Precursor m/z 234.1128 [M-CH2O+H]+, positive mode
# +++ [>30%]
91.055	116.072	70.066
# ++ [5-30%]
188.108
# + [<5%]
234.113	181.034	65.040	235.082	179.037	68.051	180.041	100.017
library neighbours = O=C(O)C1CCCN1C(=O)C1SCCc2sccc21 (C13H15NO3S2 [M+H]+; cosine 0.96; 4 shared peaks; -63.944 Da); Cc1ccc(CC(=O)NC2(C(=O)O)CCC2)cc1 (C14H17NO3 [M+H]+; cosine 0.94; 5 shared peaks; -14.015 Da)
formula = C14H17NO4
neutral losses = CH2O2 (formic acid (or H2O + CO)) to 188.108
smiles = Cc1ccc(C(=O)NC2CCOC2C(=O)O)cc1C
instrument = Bruker timsTOF Pro 2
collision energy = 20/40/60 eV combined
ccs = 150.8
